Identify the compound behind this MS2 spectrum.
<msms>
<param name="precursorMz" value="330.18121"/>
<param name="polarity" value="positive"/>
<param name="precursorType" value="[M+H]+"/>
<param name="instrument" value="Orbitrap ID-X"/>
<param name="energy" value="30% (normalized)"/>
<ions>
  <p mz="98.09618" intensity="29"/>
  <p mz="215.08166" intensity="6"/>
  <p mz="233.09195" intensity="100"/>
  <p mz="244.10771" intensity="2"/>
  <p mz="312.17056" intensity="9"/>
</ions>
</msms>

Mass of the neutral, [M+H]+ basis: 330.18121 - 1.0073 = 329.1739 Da
Considering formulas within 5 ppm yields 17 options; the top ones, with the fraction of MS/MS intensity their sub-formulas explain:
C18H23N3O3 0.0 ppm, 100%
C9H25FN7O3P -0.4 ppm, 100%
C10H27N5O5S +2.0 ppm, 100%
C11H23N9OS -2.1 ppm, 100%
C13H24ClN7O +2.6 ppm, 100%
Candidate C18H23N3O3 preferred (0.0 ppm, RDBE 9); candidates such as C10H27N5O5S achieve the same coverage only with more heteroatom kinds.
Top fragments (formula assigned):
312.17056 C18H22N3O2+, loss of water (H2O)
215.08166 C12H11N2O2+, loss of C6H13NO
98.09618 C6H12N+, loss of C12H12N2O3
Match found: C18H23N3O3 / COc1ccc(C)cc1-n1cnc(C(=O)N2CCCC2(C)CO)c1
